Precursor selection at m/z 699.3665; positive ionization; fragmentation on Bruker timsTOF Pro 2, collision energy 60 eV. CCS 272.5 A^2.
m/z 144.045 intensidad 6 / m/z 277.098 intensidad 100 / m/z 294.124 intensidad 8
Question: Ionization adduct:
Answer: [2M+H]+
Question: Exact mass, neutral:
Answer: 349.1790
Question: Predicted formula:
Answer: C21H23N3O2
Question: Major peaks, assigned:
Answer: 294.124 C17H16N3O2+; 277.098 C17H13N2O2+; 144.045 C9H6NO+
Question: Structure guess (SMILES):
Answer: CC(C)(C)NC(=O)c1cccc(CNC(=O)c2ccc3[nH]ccc3c2)c1
